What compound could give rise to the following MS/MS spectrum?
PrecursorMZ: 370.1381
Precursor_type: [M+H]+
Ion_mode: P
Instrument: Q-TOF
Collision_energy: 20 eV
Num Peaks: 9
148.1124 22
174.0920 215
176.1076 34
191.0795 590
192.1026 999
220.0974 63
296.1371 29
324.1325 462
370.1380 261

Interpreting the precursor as [M+H]+ gives M = 370.1381 - 1.0073, i.e. 369.1308 Da.
Within 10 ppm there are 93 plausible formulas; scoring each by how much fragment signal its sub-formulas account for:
C12H16FN9O4 -0.3 ppm, 100%
C17H18F3N3O3 +2.2 ppm, 100%
C15H15N9O3 +2.8 ppm, 100%
Fragments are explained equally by C17H18F3N3O3 and C15H15N9O3; identified formula C17H18F3N3O3 (+2.2 ppm, RDBE 9).
Assigned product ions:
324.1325 C16H17F3N3O+, loss of formic acid (or H2O + CO) (CH2O2)
220.0974 C12H14NO3+, loss of C5H5F3N2
191.0795 C8H10F3N2+, loss of C9H9NO3
The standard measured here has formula C17H18F3N3O3 and structure Cc1cn(C(C)(C)C(=O)Nc2cccc(CC(=O)O)c2)nc1C(F)(F)F.
Isomers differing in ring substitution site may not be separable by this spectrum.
